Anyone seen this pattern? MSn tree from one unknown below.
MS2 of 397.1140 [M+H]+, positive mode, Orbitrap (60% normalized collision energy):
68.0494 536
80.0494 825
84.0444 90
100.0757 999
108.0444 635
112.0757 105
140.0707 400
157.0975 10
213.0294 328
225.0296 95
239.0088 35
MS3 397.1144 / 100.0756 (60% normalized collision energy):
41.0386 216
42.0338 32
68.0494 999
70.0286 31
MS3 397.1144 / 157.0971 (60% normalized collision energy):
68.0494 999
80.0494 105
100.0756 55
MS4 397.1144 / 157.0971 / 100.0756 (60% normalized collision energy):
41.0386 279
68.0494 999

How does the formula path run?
C17H19F2N4O3S+, minus C12H9F2N3O2S gives C5H10NO+
C17H19F2N4O3S+, minus C10H6F2N2OS gives C7H13N2O2+, minus C2H3NO gives C5H10NO+
Q: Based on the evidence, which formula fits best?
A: C17H18F2N4O3S
Q: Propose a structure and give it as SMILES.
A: COC1CC(C(N)=O)N(CC(=O)Nc2nc(-c3ccc(F)c(F)c3)cs2)C1
